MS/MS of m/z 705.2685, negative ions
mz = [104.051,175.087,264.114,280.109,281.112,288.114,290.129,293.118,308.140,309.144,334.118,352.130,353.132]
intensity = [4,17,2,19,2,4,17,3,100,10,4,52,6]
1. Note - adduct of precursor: [2M-H]-
2. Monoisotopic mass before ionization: 353.1376
3. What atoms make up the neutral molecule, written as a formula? C19H19N3O4
4. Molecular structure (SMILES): CN1CCC(=O)Nc2cc(C(=O)NCc3ccc(C(=O)O)cc3)ccc21
5. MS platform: Bruker timsTOF Pro 2
6. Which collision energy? 60 eV
7. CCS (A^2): 279.0
